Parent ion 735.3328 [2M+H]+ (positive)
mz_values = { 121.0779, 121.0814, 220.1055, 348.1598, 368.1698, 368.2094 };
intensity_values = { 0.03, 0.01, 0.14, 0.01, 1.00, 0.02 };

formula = C17H20F3N5O
name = 5-{3-[5-(trifluoromethyl)-1H-pyrazol-3-yl]piperidine-1-carbonyl}-4,5,6,7-tetrahydro-1H-indazole
smiles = O=C(C1CCc2[nH]ncc2C1)N1CCCC(c2cc(C(F)(F)F)[nH]n2)C1
instrument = Bruker timsTOF Pro 2
collision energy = 20/40/60 eV combined
ccs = 255.7
